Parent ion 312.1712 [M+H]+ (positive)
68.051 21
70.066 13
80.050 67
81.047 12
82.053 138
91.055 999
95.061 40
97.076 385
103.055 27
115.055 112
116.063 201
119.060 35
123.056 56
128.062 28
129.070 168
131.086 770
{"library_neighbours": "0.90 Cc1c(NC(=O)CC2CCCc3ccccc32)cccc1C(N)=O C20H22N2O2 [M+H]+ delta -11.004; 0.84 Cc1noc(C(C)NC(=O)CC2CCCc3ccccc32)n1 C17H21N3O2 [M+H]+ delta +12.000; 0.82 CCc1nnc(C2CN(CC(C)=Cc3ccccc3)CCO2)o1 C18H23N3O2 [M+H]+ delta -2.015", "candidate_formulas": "C10H23ClFN7O (+0.8 ppm), C13H24F3N3S (-1.2 ppm), C18H21N3O2 (+1.8 ppm); 26 CHNOPSFCl formulas within 10 ppm", "formula": "C18H21N3O2", "precursor_ion": "C18H22N3O2+", "groups": "amide; benzene ring", "smiles": "Cn1cc(NC(=O)CC2CCCc3ccccc32)cc1C(N)=O", "instrument": "Bruker timsTOF Pro 2", "collision_energy": "60 eV", "ccs": "175.7"}
